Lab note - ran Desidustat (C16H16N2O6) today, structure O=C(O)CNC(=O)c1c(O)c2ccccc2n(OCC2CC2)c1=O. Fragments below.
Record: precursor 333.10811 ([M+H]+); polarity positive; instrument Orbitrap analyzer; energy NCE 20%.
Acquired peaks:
mass = [279.06189,276.08719,261.05100,258.07635,233.05600,232.09717,222.04005,190.04999,130.08615,88.03915,76.03916,55.05415]
abundance = [13,3,6,3,100,11,12,5,27,3,17,97]
label = ["C12H11N2O6+","","C12H9N2O5+","C14H12NO4+","C11H9N2O4+","C13H14NO3+","","C10H8NO3+","","C3H6NO2+","C2H6NO2+","C4H7+"]
